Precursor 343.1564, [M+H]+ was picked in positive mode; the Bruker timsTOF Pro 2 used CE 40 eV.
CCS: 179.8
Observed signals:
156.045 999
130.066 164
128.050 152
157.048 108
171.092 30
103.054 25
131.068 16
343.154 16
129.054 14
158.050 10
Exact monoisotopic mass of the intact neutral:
342.1481
Elemental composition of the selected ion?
C21H19N4O+
Fragment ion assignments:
171.092 C11H11N2+, 156.045 C10H6NO+, 130.066 C9H8N+, 128.050 C9H6N+
State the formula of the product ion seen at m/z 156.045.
C10H6NO+
Product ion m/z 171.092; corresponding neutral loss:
C10H8N2O
Give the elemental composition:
C21H18N4O
From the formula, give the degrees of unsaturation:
15
Groups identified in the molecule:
amide, benzene ring, pyridine, imidazole
Predicted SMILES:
Cc1nccn1-c1ccccc1CNC(=O)c1cccc2cccnc12
What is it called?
N-{[2-(2-methyl-1H-imidazol-1-yl)phenyl]methyl}quinoline-8-carboxamide
